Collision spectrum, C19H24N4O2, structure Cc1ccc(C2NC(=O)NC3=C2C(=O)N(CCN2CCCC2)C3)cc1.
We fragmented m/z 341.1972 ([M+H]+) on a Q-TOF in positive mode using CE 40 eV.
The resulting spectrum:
strong (>30%): 227.119 [C14H15N2O+]
medium (5-30%): 242.130 [C14H16N3O+] 253.099 [C15H13N2O2+] 270.125 [C15H16N3O2+]
weak (<5%): 98.098 [C6H12N+] 178.062 [C8H8N3O2+] 199.124 [C13H15N2+] 225.103 [C14H13N2O+]
Ion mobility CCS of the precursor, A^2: 185.8
